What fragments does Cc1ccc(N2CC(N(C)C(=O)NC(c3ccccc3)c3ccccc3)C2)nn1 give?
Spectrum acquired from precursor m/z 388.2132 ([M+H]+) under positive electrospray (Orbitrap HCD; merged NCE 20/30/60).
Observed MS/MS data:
148.0866 / 9 = C8H10N3+
152.0616 / 15
159.0914 / 2 = C10H11N2+
165.0696 / 15 = C13H9+
166.0774 / 7 = C13H10+
167.0852 / 100 = C13H11+
179.1290 / 25 = C9H15N4+
388.2126 / 29 = C23H26N5O+
